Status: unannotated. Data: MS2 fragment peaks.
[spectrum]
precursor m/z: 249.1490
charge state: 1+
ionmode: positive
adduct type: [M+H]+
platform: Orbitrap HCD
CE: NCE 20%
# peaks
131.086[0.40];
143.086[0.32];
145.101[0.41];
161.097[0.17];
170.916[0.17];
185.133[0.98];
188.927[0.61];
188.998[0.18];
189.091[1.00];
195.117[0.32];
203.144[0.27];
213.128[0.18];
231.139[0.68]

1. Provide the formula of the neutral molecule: C15H20O3
2. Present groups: lactone, epoxide
3. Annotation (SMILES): C=C1C(=O)OC23C1CCC(C)C2CCC1(C)OC13
4. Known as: Arteannuin B
